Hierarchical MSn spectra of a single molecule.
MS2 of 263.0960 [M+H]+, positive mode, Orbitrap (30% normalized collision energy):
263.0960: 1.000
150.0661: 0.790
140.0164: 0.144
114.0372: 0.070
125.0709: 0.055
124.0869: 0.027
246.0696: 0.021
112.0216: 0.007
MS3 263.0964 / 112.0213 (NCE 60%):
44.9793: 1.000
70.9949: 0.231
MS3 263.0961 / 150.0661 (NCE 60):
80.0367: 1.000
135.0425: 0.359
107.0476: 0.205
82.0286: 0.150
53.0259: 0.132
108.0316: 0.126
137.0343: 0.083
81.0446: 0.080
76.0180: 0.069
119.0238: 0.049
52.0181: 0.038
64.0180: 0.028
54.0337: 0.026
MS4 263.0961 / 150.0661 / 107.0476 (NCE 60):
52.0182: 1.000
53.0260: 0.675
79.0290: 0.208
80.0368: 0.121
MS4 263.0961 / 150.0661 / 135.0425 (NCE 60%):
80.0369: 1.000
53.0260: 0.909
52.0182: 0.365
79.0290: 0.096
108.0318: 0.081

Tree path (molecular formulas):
C12H15N4OS+, minus C7H9N3O gives C5H6NS+
C12H15N4OS+, minus C5H7NS gives C7H8N3O+, minus C2H3O gives C5H5N3+
C12H15N4OS+, minus C5H7NS gives C7H8N3O+, minus CH3 gives C6H5N3O+
- From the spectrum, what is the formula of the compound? C12H14N4OS
- Any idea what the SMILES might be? CNc1ccc(NC(=O)c2sc(C)nc2C)cn1
